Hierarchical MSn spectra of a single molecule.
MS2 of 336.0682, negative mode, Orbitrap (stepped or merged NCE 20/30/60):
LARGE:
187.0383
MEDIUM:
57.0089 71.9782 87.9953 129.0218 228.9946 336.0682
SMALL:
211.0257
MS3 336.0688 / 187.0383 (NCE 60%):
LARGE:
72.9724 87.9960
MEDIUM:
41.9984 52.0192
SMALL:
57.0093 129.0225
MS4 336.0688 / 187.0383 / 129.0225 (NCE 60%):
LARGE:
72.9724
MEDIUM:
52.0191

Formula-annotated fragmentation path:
C14H15ClN5OS-, minus C8H7NS gives C6H8ClN4O-, minus CH2N2O gives C5H6ClN2-
adduct: [M-H]-
formula: C14H16ClN5OS
smiles: Cc1nn(C)c(C(=O)NNC(=S)NCc2ccccc2)c1Cl
